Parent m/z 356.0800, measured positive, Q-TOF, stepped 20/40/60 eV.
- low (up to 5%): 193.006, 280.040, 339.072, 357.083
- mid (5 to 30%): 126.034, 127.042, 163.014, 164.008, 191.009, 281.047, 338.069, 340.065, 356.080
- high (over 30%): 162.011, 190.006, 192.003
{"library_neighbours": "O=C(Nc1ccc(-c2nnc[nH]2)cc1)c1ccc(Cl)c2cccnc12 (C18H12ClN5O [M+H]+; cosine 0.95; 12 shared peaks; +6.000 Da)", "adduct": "[M+H]+", "candidate_formulas": "C18H14ClN3O3 (+1.0 ppm), C18H14ClF4N (-6.7 ppm), C16H13ClF3N3O (+7.9 ppm), C8H17F3N3O7P (-8.2 ppm); 114 CHNOPSFCl formulas within 10 ppm", "formula": "C18H14ClN3O3", "precursor_ion": "C18H15ClN3O3+", "neutral_losses": "H2O (water) to 338.069", "smiles": "NC(=O)COc1ccc(NC(=O)c2cc(Cl)cc3cccnc23)cc1"}
